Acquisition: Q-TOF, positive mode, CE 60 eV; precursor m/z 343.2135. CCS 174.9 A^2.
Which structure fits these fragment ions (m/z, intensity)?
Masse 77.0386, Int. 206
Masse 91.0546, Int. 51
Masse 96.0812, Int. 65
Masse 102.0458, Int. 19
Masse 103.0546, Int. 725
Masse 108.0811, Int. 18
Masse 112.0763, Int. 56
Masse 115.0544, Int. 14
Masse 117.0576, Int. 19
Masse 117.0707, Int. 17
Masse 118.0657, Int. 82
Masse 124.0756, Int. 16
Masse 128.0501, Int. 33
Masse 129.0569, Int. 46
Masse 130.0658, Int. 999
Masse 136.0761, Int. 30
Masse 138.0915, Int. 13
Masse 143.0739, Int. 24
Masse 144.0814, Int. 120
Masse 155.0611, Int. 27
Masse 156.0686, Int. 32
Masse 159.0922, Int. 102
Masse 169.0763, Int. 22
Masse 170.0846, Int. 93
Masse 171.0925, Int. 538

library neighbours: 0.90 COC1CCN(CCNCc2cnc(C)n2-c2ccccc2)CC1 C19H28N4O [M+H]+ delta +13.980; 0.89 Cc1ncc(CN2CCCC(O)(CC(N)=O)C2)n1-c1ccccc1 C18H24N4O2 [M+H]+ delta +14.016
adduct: [M+H]+
candidate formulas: C19H26N4O2 (+1.9 ppm), C9H24F2N10O2 (+3.1 ppm), C18H30O6 (+5.8 ppm), C14H24F2N8 (-8.7 ppm); 35 CHNOPSFCl formulas within 10 ppm
formula: C19H26N4O2
precursor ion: C19H27N4O2+
fragments: 171.0925 C11H11N2+, 159.0922 C10H11N2+, 77.0386 C6H5+
smiles: C1N(Cc2cnc(C)n2-c2ccccc2)CCCC1(O)CC(=O)NC
